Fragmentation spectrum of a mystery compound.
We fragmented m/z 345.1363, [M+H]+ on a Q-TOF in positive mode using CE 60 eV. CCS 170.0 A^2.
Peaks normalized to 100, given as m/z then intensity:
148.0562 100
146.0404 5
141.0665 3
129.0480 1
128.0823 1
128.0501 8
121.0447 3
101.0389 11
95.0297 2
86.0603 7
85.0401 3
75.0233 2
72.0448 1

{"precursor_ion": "C17H18FN4O3+", "formula": "C17H17FN4O3", "rdbe": "11", "smiles": "Cc1nnc(C2CN(C(=O)Cc3c[nH]c4ccc(F)cc34)CCO2)o1"}
